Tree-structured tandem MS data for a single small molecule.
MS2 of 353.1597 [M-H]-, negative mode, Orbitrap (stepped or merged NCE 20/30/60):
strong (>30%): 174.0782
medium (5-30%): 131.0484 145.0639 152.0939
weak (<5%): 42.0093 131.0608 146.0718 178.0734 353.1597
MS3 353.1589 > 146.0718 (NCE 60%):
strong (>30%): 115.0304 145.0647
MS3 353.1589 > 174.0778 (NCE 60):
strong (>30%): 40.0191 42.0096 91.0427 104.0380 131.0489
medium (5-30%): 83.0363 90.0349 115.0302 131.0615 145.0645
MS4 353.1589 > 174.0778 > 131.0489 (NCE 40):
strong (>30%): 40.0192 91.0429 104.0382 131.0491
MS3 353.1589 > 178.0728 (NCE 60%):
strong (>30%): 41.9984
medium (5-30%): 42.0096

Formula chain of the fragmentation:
C15H17N10O- -(C7H9N5O)-> C8H8N5- -(CH3N2)-> C7H5N3-
C15H17N10O- -(C8H9N5)-> C7H8N5O-
Q: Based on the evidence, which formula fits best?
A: C15H18N10O
Q: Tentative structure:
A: Cc1nnnn1-c1cccc(NC(=O)NC2CCc3nnnn3CC2)c1
